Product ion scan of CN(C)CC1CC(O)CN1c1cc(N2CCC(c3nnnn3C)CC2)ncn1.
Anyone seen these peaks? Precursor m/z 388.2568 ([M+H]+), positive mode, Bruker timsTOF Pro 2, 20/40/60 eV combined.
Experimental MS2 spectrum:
strong (>30%): 205.1090 [C10H13N4O+] 259.1557 [C14H19N4O+] 286.1662 [C15H20N5O+] 315.1933 388.2579 [C18H30N9O+]
medium (5-30%): 189.1141 [C10H13N4+] 219.1237 [C11H15N4O+] 331.2248 343.1990 [C16H23N8O+]
weak (<5%): 161.0849 177.0905 187.0988 [C10H11N4+] 218.1167 [C9H12N7+] 231.1246 [C12H15N4O+] 245.1391 [C13H17N4O+] 268.1548 [C15H18N5+]
Collision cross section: 192.2
